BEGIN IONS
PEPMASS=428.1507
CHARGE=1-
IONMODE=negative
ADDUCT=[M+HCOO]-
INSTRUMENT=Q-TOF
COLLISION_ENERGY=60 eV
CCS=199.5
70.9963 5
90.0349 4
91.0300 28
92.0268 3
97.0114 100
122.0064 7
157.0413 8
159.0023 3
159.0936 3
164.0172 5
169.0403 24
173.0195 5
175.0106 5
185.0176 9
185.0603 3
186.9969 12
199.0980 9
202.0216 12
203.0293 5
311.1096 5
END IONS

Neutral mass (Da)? 383.1528
Which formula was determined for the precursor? C19H22N7O3S-
Main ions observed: 164.0172 C8H6NOS-, 122.0064 C6H4NS-, 97.0114 C5H5S-
What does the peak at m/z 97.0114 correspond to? C5H5S-
Neutral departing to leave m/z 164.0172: C11H16N6O2
Q: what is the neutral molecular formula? C18H21N7OS
Rings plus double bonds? 12
Structural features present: amide; aniline nitrogen; pyrrolidine; thiophene
Structure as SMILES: Cc1cscc1C(=O)NCC12CCCC1CN(c1ccc3nnnn3n1)C2
